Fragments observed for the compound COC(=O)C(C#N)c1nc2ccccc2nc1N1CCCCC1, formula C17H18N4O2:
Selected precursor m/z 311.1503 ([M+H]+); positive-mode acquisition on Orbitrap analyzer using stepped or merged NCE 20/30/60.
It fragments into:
m/e,Rel. Int.
279.124,999
195.066,318
251.129,174
311.151,153
297.135,142
211.062,134
223.062,128
224.118,108
249.114,77
223.098,67
250.122,48
69.070,45
196.087,44
229.072,36
168.056,31
170.071,23
183.066,22
196.051,22
41.039,22
156.055,22
